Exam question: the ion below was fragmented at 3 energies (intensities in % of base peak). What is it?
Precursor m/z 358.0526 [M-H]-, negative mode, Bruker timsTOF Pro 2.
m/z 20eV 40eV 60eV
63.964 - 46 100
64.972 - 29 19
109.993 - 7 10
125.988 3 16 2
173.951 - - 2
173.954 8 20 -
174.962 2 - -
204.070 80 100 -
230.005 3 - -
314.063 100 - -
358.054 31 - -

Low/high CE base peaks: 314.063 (C14H17ClNO3S-) / 63.964 (O2S-).
FRAGMENTS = 314.063 C14H17ClNO3S-; 204.070 C8H14NO3S-; 173.954 C6H3ClO2S-; 64.972 HO2S-; 63.964 O2S-
FORMULA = C15H18ClNO5S
SMILES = O=C(O)c1cc(Cl)cc(S(=O)(=O)N(CC2CCOC2)C2CC2)c1
NAME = 3-chloro-5-{cyclopropyl[(oxolan-3-yl)methyl]sulfamoyl}benzoic acid
